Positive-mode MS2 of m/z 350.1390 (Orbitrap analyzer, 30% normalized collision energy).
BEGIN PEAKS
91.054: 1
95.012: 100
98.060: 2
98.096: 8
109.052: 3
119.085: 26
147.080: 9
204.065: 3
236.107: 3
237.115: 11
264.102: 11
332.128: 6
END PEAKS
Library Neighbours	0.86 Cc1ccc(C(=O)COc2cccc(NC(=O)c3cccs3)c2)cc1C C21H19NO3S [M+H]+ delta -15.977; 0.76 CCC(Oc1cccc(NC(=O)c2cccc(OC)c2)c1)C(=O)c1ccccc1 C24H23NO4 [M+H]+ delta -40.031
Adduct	[M+H]+
Candidate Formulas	C10H24FN3O7S (-0.5 ppm), C21H19NO4 (+0.9 ppm), C14H19N7O2S (-1.1 ppm), C13H23N3O6S (+2.8 ppm), C10H22ClF2N5O4 (-3.2 ppm); 33 CHNOPSFCl formulas within 5 ppm
Formula	C21H19NO4
Groups	amide, ketone, benzene ring, furan
Name	N-{3-[1-methyl-2-(4-methylphenyl)-2-oxoethoxy]phenyl}-2-furamide
Smiles	Cc1ccc(C(=O)C(C)Oc2cccc(NC(=O)c3ccco3)c2)cc1
